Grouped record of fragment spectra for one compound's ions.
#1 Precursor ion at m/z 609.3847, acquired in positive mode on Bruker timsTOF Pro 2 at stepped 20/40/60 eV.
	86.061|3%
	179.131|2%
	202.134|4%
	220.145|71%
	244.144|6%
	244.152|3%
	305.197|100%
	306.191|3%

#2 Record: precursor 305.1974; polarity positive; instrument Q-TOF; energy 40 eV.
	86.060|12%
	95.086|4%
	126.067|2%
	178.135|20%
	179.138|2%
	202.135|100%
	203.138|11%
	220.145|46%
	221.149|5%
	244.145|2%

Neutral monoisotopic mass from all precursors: 304.1887 from 609.3847 as [2M+H]+; 304.1901 from 305.1974 as [M+H]+.
formula	C16H24N4O2
fragments	from the [M+H]+ precursor, 220.145 C12H18N3O+, 202.135 C12H16N3+, 178.135 C10H16N3+, 95.086 C7H11+, 86.060 C4H8NO+
name	N-(5-{bicyclo[2.2.1]heptan-2-yl}-1H-pyrazol-3-yl)-2-(morpholin-3-yl)acetamide
smiles	c1(C2CC3CCC2C3)cc(NC(=O)CC2COCCN2)n[nH]1
